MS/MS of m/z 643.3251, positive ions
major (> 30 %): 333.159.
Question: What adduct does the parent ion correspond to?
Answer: [2M+Na]+
Question: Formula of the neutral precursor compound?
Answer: C19H22N2O2
Question: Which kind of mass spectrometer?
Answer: Bruker timsTOF Pro 2
Question: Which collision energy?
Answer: 20/40/60 eV combined
Question: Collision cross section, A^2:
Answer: 252.8
